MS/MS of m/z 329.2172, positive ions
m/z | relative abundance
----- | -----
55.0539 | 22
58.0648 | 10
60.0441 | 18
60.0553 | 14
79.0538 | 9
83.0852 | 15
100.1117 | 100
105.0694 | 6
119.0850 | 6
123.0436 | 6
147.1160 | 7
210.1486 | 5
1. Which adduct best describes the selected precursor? [M+H]+
2. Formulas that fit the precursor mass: C9H29N8O3P (-0.3 ppm), C10H29ClN8O2 (-0.8 ppm), C15H31ClF2N2O (+1.9 ppm), C13H30F2N4OS (-2.8 ppm), C15H28N4O4 (-3.4 ppm); 9 CHNOPSFCl formulas within 5 ppm
3. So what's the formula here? C15H28N4O4
4. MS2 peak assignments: 100.1117 C6H14N+; 83.0852 C6H11+; 60.0553 CH6N3+; 60.0441 C2H6NO+; 55.0539 C4H7+
5. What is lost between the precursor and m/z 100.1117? C9H15N3O4
6. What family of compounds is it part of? Organic acids and derivatives > Carboxylic acids and derivatives > Amino acids, peptides, and analogues
7. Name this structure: Peramivir
8. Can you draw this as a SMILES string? CCC(CC)C(NC(C)=O)C1C(N=C(N)N)CC(C(=O)O)C1O
9. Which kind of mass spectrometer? Orbitrap ID-X
10. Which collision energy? NCE 60%
